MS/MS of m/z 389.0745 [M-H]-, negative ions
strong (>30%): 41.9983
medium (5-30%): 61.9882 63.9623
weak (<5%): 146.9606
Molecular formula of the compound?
C17H18N4O3S2
Which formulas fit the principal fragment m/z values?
63.9623 O2S-
2D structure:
O=S(=O)(NC1(c2nc(-c3cccnc3)no2)CCCCC1)c1cccs1
Instrument:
Orbitrap ID-X
Collision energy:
NCE 60
